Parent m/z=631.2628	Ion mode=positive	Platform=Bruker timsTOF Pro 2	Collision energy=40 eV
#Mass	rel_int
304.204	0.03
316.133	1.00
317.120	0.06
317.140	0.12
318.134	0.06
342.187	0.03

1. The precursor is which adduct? [2M+H]+
2. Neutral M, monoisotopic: 315.1266
3. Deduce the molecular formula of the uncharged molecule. C14H17N7S
4. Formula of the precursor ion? C28H35N14S2+
5. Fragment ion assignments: 316.133 C14H18N7S+
6. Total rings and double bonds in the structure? 10
